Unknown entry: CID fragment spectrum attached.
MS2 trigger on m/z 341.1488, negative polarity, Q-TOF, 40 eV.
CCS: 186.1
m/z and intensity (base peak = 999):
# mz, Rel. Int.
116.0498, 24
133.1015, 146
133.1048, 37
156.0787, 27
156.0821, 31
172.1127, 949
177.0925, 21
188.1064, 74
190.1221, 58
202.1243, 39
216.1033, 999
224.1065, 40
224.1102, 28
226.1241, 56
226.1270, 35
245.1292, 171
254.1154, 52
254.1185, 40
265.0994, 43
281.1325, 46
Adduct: [M-H]-
Formula: C17H21F3N2O2
Smiles: CC(C)(C)c1ccc(C(=O)NCC(=O)N2CC(C(F)(F)F)C2)cc1
